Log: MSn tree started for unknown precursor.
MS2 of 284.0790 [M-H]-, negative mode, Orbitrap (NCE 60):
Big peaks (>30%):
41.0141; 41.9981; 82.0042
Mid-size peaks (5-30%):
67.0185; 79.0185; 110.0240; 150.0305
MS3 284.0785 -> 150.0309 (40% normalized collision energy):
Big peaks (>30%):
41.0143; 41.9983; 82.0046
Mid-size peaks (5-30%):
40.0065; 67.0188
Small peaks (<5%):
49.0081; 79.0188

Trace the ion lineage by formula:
C13H10N5O3- -(C7H6N2O)-> C6H4N3O2-
{"formula": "C13H11N5O3", "smiles": "O=C(NCc1ccccn1)Nc1nnc(-c2ccco2)o1"}
